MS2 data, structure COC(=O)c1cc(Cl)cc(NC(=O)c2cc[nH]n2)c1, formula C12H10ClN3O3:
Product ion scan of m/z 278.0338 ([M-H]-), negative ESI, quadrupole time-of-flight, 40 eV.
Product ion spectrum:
- MAJOR: 149.0030, 184.0169, 208.0175
- MODERATE: 67.0299, 89.0269, 125.0042, 148.0402, 168.9934
- MINOR: 151.9932, 246.0075
Ion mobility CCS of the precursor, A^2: 161.7
